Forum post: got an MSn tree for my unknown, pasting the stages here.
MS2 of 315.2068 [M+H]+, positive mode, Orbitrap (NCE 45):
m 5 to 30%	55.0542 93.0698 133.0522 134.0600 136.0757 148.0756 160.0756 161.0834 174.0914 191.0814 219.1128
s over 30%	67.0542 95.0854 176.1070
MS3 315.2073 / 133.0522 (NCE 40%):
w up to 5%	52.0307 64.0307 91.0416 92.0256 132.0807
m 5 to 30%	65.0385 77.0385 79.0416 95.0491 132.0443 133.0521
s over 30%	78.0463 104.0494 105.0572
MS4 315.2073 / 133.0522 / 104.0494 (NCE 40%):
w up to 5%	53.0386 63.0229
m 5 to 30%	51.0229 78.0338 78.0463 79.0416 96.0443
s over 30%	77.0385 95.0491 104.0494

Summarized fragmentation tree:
C19H27N2O2+, minus C11H20NO gives C8H7NO+, minus CHO gives C7H6N+
Formula	C19H26N2O2
Smiles	COc1ccccc1N1CCC(NC(=O)C(C2CC2)C2CC2)C1
